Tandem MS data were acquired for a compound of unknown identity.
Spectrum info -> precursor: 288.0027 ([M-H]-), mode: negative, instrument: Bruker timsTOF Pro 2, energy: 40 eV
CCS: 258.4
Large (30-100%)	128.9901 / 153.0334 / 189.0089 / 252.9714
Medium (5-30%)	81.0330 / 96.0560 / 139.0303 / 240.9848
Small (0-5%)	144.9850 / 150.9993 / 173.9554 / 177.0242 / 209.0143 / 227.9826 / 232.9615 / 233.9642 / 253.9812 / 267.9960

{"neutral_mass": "289.0088", "precursor_ion": "C10H8ClFN3O2S-", "fragments": "252.9714 C9H4ClN3O2S-; 240.9848 C9H6ClN2O2S-; 96.0560 C4H6N3-", "formula": "C10H9ClFN3O2S", "rdbe": "7", "groups": "aniline nitrogen; sulfonamide; benzene ring; pyrazole; aryl fluoride; aryl chloride", "smiles": "Cn1ccc(NS(=O)(=O)c2cccc(Cl)c2F)n1"}
